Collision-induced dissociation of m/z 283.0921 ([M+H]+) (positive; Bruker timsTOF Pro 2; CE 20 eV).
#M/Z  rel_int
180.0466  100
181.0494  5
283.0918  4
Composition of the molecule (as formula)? C13H15FN2O2S
Precursor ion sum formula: C13H16FN2O2S+
Exercise: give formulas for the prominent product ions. 180.0466 C9H7FNO2+
Deduced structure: CC(=O)Nc1cc(C(=O)N2CCSCC2)ccc1F
